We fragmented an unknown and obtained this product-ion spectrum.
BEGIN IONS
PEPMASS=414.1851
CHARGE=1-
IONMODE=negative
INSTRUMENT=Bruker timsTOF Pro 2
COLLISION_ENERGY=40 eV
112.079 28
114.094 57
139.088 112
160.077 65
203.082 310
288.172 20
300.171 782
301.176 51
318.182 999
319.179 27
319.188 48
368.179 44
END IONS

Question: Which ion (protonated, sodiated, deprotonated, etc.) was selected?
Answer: [M+HCOO]-
Question: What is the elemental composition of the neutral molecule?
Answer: C18H25F2N3O3
Question: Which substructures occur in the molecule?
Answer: alcohol; aniline nitrogen; urea; benzene ring; pyrrolidine
Question: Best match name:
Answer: N-{1-[2-(difluoromethoxy)phenyl]pyrrolidin-3-yl}-2-(hydroxymethyl)-3-methylpyrrolidine-1-carboxamide
Question: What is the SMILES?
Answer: CC1CCN(C(=O)NC2CCN(c3ccccc3OC(F)F)C2)C1CO
